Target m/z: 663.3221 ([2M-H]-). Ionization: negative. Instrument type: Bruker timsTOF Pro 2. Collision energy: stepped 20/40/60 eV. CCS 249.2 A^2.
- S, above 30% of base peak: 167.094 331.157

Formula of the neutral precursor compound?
C17H21FN4O2
Which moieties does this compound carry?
amide, benzene ring, piperidine, aryl fluoride
Proposed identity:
5-{1-[3-(4-fluorophenyl)butanoyl]piperidin-3-yl}-2,3-dihydro-1H-1,2,4-triazol-3-one
In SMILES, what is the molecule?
CC(CC(=O)N1CCCC(c2nc(=O)[nH][nH]2)C1)c1ccc(F)cc1
